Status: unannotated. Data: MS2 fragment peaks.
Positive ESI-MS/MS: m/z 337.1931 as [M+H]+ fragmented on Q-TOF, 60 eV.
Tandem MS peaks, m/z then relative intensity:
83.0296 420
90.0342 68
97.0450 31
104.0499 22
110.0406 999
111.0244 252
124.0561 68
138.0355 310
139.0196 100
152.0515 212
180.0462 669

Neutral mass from [M+H]+: 337.1931 - 1.0073 = 336.1858 Da.
33 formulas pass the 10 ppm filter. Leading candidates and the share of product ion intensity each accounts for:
C11H25FN8OS +0.6 ppm, 81%
C18H25FN2O3 +2.7 ppm, 100%
C18H28N2O2S -3.9 ppm, 79%
The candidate C18H25FN2O3 wins on explained fragment intensity; error +2.7 ppm, RDBE 7.
The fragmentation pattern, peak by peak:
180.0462 C9H7FNO2+, loss of C9H19NO
152.0515 C8H7FNO+, loss of C10H19NO2
138.0355 C7H5FNO+, loss of C11H21NO2
110.0406 C6H5FN+, loss of C12H21NO3
90.0342 C6H4N+, loss of C12H22FNO3
Structural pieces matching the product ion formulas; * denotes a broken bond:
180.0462 *C(=O)c1cc(NC(C)=O)ccc1F
152.0515 *c1cc(NC(C)=O)ccc1F
110.0406 *Nc1ccc(F)c(*)c1
The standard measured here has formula C18H25FN2O3 and structure C(OC1CCN(C(=O)c2cc(NC(C)=O)ccc2F)CC1)C(C)C.
